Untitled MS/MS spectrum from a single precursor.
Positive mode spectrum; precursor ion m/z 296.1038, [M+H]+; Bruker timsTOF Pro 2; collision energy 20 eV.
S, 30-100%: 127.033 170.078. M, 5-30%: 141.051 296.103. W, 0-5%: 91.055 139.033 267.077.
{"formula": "C14H15F2N3S", "smiles": "FC(F)C(NCc1nnc(C2CC2)s1)c1ccccc1"}
